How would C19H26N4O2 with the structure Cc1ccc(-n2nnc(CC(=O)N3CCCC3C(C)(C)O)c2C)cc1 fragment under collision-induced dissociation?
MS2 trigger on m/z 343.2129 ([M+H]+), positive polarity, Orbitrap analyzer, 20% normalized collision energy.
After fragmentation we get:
| 95.085 | 0.05 | C7H11+
| 110.096 | 0.03 | C7H12N+
| 112.112 | 1.00 | C7H14N+
| 138.091 | 0.20 | C8H12NO+
| 140.107 | 0.03 | C8H14NO+
| 158.096 | 0.33 |
| 186.092 | 0.12 |
| 200.107 | 0.04 |
| 203.118 | 0.02 |
| 231.125 | 0.08 | C12H15N4O+
| 232.109 | 0.03 | C12H14N3O2+
| 297.198 | 0.07 |
| 325.204 | 0.72 | C19H25N4O+
| 343.213 | 0.06 | C19H27N4O2+
